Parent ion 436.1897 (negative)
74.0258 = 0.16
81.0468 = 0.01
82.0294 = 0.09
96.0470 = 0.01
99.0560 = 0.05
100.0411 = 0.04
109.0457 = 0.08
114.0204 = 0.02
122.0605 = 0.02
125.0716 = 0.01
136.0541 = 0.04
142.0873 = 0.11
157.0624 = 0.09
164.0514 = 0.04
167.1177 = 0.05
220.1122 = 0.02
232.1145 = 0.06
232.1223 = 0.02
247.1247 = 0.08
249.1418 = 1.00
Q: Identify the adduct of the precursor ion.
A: [M+HCOO]-
Q: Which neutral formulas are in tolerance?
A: C14H30N7O2PS (-1.1 ppm), C12H28ClF2N7O3 (+1.2 ppm), C20H26FN3O4 (+1.9 ppm), C16H28F2N5O2P (-8.6 ppm); 76 CHNOPSFCl formulas within 10 ppm
Q: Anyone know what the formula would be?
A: C20H26FN3O4
Q: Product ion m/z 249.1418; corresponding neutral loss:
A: C7H9NO5
Q: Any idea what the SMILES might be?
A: Cc1ccc(CNC(=O)C2CCN(C(=O)CN3CCOCC3=O)CC2)cc1F
Q: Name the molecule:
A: N-[(3-fluoro-4-methylphenyl)methyl]-1-[2-(3-oxomorpholin-4-yl)acetyl]piperidine-4-carboxamide
Q: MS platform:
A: Bruker timsTOF Pro 2
Q: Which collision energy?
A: 60 eV
Q: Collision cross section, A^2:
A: 205.6
